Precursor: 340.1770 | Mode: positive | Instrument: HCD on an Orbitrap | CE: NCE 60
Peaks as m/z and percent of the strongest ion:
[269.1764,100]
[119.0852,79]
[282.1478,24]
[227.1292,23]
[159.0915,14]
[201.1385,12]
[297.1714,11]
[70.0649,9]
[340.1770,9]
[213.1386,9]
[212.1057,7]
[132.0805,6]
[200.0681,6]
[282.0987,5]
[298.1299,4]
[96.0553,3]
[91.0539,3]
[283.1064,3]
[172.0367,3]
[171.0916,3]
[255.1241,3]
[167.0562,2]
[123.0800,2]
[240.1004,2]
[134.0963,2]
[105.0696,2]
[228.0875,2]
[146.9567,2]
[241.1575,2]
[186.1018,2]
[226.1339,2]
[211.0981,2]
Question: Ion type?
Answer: [M+H]+
Question: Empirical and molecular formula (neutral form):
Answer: C18H21N5O2
Question: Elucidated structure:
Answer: Cc1cc(C)cc(N2CC(C)Cn3c2nc2c3c(=O)[nH]c(=O)n2C)c1
